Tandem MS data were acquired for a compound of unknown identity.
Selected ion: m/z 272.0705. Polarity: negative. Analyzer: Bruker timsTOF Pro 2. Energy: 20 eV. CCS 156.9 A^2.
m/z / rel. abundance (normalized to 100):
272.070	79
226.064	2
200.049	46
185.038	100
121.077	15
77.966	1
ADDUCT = [M-H]-
FRAGMENTS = 200.049 C7H10N3O2S-, 185.038 C7H9N2O2S-, 121.077 C7H9N2-
FORMULA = C10H15N3O4S
RDBE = 5
GROUPS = carboxylic acid, sulfonamide, pyrazole
SMILES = CC(NS(=O)(=O)c1cnn(CC2CC2)c1)C(=O)O
